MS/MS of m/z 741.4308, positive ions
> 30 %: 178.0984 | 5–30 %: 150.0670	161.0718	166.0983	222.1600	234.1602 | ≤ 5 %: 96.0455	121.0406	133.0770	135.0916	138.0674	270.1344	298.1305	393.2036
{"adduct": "[2M+H]+", "formula": "C19H26N6O2", "fragments": "234.1602 C13H20N3O+, 178.0984 C9H12N3O+, 166.0983 C8H12N3O+", "groups": "amide; lactam; pyrazole", "smiles": "Cc1cnc(C(=O)NCC2CC(=O)N(C(C)(C)C)C2c2cnn(C)c2)cn1", "instrument": "Bruker timsTOF Pro 2", "collision_energy": "60 eV", "ccs": "282.8"}
